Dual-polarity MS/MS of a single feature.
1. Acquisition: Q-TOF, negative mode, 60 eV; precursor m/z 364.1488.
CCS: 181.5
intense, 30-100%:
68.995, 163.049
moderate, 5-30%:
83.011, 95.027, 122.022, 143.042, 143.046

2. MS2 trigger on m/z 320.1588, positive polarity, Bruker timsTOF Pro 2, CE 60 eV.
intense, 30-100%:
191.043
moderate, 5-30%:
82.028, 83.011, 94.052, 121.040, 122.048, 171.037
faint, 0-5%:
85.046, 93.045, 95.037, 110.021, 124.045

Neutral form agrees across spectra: 319.1506 from 364.1488 as [M+HCOO]-, 319.1515 from 320.1588 as [M+H]+.
formula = C14H20F3N3O2
fragments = from the [M+HCOO]- precursor, 163.049 C6H6F3N2-, 143.042 C6H5F2N2-, 83.011 C2H2F3-, 68.995 CF3-
smiles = COC1(C(C)NC(=O)c2cn(CC(F)(F)F)nc2C)CCC1
name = N-[1-(1-methoxycyclobutyl)ethyl]-3-methyl-1-(2,2,2-trifluoroethyl)-1H-pyrazole-4-carboxamide
